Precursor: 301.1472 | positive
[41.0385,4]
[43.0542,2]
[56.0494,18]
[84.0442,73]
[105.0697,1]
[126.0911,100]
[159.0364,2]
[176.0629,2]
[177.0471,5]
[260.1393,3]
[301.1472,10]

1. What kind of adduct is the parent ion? [M+H]+
2. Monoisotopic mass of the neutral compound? 300.1398
3. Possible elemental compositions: C13H18F2N4O2 (+0.5 ppm), C10H19F3N4O3 (-3.3 ppm), C16H17FN4O (+4.3 ppm); 16 CHNOPSFCl formulas within 5 ppm
4. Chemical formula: C13H18F2N4O2
5. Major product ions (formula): 126.0911 C7H12NO+; 84.0442 C4H6NO+; 56.0494 C3H6N+; 41.0385 C3H5+
6. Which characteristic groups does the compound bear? amide, lactam, pyrazole
7. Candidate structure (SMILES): CC(C)N1CC(NC(=O)c2cc(C(F)F)n(C)n2)CC1=O
8. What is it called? 5-(difluoromethyl)-1-methyl-N-[5-oxo-1-(propan-2-yl)pyrrolidin-3-yl]-1H-pyrazole-3-carboxamide
9. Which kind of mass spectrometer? Orbitrap ID-X, MSn scans merged into one pseudo-MS2
10. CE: stepped or merged NCE 20/30/40/60
